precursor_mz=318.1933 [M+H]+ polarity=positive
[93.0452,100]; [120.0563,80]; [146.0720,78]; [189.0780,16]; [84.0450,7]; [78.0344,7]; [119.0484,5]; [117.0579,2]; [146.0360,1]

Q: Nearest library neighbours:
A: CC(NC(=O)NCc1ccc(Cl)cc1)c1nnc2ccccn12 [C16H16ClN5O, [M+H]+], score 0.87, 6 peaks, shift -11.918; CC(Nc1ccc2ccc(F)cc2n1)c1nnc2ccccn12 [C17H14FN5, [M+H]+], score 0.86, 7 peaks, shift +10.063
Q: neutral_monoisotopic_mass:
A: 317.1852
Q: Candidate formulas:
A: C8H25ClFN9O (+1.8 ppm), C14H28N3O3P (-2.5 ppm), C16H23N5O2 (+2.7 ppm), C16H31NOS2 (+4.2 ppm); 15 CHNOPSFCl formulas within 10 ppm
Q: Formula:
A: C16H23N5O2
Q: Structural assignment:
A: CCC1COC(C)CN1C(=O)NC(C)c1nnc2ccccn12
Q: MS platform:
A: Bruker timsTOF Pro 2
Q: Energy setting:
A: 60 eV
Q: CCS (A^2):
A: 178.4
